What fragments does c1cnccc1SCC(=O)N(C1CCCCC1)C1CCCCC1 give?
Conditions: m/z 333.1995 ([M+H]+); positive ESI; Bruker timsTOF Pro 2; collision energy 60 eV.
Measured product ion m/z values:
+++, above 30% of base peak: 81.0701 98.0967
++, 5-30%: 79.0544 83.0856 112.0216 124.0222
+, below 5%: 79.0416 80.0491 93.0573 111.0135
